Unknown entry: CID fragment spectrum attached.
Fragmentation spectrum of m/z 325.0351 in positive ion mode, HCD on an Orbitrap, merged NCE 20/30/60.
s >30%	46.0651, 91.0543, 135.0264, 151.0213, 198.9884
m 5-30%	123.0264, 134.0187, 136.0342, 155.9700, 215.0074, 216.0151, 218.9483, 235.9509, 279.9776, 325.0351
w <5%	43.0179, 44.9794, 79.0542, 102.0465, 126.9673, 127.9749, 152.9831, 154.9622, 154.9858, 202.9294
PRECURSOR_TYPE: [M+H]+. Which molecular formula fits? C10H16N2O4S3. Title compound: dorzolamide. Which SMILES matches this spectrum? CCNC1CC(C)S(=O)(=O)c2sc(S(N)(=O)=O)cc21.
